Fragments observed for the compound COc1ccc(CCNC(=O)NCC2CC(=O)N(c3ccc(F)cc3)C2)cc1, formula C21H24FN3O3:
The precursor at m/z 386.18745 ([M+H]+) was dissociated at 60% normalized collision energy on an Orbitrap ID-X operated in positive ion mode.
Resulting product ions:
# 30-100%
98.05964; 192.08177; 135.08010
# 5-30%
105.06951; 124.05532; 209.10847; 55.05395; 55.01757
